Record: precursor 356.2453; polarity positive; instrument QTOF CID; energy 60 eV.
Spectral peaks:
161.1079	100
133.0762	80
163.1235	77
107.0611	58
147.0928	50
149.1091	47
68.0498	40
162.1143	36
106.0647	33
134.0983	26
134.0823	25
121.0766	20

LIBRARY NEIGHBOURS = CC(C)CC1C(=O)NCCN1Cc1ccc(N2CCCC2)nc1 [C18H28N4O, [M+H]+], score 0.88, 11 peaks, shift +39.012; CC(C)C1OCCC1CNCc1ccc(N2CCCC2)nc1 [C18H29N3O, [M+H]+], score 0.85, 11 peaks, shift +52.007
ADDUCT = [M+H]+
CANDIDATE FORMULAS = C20H29N5O (+2.3 ppm), C20H37NS2 (+3.6 ppm), C15H29F4N5 (+6.0 ppm), C16H35ClFN3O2 (-6.1 ppm), C17H35F2NO2S (+6.7 ppm); 18 CHNOPSFCl formulas within 10 ppm
FORMULA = C20H29N5O
FRAGMENTS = 163.1235 C10H15N2+, 161.1079 C10H13N2+, 149.1091 C9H13N2+, 147.0928 C9H11N2+, 133.0762 C8H9N2+, 107.0611 C6H7N2+, 106.0647 C7H8N+, 68.0498 C4H6N+
SMILES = N(Cc1ccc(N2CCCC2)nc1)C1CCCOC1c1cnn(CC)c1
